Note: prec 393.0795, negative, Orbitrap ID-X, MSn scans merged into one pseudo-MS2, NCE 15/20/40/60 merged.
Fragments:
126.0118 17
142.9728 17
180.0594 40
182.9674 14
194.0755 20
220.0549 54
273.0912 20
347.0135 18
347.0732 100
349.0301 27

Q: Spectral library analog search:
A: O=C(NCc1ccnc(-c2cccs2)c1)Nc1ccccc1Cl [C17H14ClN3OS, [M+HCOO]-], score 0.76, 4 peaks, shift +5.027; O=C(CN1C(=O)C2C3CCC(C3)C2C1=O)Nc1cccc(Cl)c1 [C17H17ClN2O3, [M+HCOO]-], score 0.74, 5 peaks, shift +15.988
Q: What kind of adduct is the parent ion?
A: [M+HCOO]-
Q: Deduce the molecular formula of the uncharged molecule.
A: C16H17ClN4OS
Q: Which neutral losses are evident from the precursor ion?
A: CH2O2 (formic acid from the adduct) to 347.0732
Q: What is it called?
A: N~1~-(4-CHLOROPHENYL)-2-{[6-(1-PYRROLIDINYL)-3-PYRIDAZINYL]SULFANYL}ACETAMIDE
Q: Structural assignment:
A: O=C(CSc1ccc(N2CCCC2)nn1)Nc1ccc(Cl)cc1
